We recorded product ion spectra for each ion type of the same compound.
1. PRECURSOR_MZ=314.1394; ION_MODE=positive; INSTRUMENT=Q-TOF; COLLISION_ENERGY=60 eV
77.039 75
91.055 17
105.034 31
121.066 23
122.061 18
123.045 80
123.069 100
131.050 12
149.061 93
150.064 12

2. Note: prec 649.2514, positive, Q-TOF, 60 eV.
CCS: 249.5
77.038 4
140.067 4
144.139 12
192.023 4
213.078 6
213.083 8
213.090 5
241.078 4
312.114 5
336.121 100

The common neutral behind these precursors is 313.1321 from 314.1394 as [M+H]+, 313.1311 from 649.2514 as [2M+Na]+.
Formula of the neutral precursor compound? C18H19NO4. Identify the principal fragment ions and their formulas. from the [M+H]+ precursor, 149.061 C9H9O2+; 123.069 C7H9NO+; 123.045 C7H7O2+; 105.034 C7H5O+; 77.039 C6H5+. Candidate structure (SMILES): COc1ccc(C)cc1NC(=O)Cc1ccc2c(c1)OCCO2.
